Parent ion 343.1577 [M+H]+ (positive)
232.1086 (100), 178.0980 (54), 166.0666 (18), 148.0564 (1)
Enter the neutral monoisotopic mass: 342.1492. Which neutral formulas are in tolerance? C18H19FN4O2 (+3.6 ppm), C11H27N4O4PS (+4.0 ppm), C15H20F6N2 (-7.7 ppm), C17H27ClN2OS (-8.3 ppm), C13H28ClN2O4P (+8.5 ppm); 54 CHNOPSFCl formulas within 10 ppm. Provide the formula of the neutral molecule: C18H19FN4O2. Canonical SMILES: CCc1nn(CCC(=O)Nc2ccc(F)cc2)c(=O)c(C#N)c1CC. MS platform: Bruker timsTOF Pro 2. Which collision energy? 20 eV. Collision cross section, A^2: 187.6.
